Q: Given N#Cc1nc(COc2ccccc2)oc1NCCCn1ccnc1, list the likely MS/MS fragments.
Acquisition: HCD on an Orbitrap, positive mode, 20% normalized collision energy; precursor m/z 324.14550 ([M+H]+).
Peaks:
96.06814 (3) (C5H8N2+)
162.06622 (8) (C8H8N3O+)
188.09337 (2) (C9H10N5+)
230.10402 (100) (C11H12N5O+)
231.11182 (14) (C13H15N2O2+)
324.14574 (45) (C17H18N5O2+)
